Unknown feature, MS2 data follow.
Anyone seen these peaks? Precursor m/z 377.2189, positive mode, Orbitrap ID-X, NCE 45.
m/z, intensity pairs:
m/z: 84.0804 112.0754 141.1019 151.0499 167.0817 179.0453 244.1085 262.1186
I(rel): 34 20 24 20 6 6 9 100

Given [M+H]+, one obtains M = 377.2189 - 1.0073 = 376.2116 Da.
A 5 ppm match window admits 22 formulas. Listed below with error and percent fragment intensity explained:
C12H28N10O2S -0.3 ppm, 100%
C19H28N4O4 +1.5 ppm, 100%
C17H30F2N4OS +2.1 ppm, 88%
C14H29ClN8O2 +3.8 ppm, 87%
Fragment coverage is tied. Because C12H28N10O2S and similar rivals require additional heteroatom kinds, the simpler C19H28N4O4 is chosen (+1.5 ppm; RDBE 8).
Top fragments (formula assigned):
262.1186 C13H16N3O3+, loss of C6H13NO
151.0499 C7H7N2O2+, loss of C12H22N2O2
141.1019 C7H13N2O+, loss of C12H16N2O3
112.0754 C6H10NO+, loss of C13H19N3O3
84.0804 C5H10N+, loss of C14H19N3O4
Structural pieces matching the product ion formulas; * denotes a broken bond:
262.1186 *CC1CCCN1C(=O)CNC(=O)c1ncccc1O
151.0499 *CNC(=O)c1ncccc1O
141.1019 *CC1CCCN1C(=O)CN*
112.0754 *N1CC(C)OC(C)C1
Confirmed: CC1CN(CC2CCCN2C(=O)CNC(=O)c2ncccc2O)CC(C)O1 (C19H28N4O4).
